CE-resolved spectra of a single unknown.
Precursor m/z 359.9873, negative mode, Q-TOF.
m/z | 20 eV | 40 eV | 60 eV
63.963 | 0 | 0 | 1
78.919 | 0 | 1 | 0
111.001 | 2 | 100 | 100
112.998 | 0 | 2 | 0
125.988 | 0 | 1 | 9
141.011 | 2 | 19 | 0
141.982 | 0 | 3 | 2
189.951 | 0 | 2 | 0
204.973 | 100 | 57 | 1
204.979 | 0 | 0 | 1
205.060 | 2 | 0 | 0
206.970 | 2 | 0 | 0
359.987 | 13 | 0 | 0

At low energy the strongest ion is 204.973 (C7H6ClO3S-), but at high energy 111.001 (C6H4Cl-) outgrows it.
1. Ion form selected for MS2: [M-H]-
2. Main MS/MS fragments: 204.973 C7H6ClO3S-, 141.011 C7H6ClO-, 111.001 C6H4Cl-
3. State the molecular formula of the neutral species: C14H13Cl2NO4S
4. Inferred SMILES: COc1ccc(S(=O)(=O)Nc2cc(Cl)cc(C)c2O)cc1Cl
5. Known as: 3-chloro-N-(5-chloro-2-hydroxy-3-methylphenyl)-4-methoxybenzene-1-sulfonamide
